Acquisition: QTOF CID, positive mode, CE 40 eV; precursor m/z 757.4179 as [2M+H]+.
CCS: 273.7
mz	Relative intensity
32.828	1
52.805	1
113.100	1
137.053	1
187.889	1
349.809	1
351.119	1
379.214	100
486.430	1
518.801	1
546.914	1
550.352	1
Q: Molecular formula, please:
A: C22H26N4O2
Q: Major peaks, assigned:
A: 379.214 C22H27N4O2+
